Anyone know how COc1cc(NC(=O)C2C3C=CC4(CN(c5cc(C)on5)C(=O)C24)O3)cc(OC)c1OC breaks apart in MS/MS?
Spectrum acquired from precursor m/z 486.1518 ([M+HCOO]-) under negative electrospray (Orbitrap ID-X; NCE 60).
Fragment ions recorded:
44.9976:561 82.0292:145 96.0322:999 109.0400:24 152.0344:37
